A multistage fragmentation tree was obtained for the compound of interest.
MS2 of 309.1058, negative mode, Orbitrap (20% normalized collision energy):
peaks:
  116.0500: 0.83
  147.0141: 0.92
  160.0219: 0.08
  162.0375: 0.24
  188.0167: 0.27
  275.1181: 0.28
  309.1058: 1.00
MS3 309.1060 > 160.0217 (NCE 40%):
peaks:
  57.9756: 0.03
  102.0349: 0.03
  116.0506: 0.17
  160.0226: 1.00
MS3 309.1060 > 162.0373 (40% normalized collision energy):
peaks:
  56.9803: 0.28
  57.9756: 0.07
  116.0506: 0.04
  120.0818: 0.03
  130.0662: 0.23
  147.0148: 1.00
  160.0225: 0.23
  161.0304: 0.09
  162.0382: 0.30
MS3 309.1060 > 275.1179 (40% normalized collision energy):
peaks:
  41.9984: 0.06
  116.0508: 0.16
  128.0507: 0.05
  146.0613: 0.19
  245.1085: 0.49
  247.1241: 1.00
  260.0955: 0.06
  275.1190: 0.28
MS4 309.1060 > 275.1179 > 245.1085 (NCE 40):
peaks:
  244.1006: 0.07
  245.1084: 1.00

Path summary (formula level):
C18H17N2OS- -(C9H11NO)-> C9H6NS-
C18H17N2OS- -(C9H9NO)-> C9H8NS-
C18H17N2OS- -(H2S)-> C18H15N2O- -(CH2O)-> C17H13N2-
1. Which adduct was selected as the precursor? [M-H]-
2. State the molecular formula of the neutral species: C18H18N2OS
3. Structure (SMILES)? Cc1cc(C)cc(NC(=O)CSc2c[nH]c3ccccc23)c1
4. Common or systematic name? N-(3,5-dimethylphenyl)-2-(1H-indol-3-ylsulfanyl)acetamide
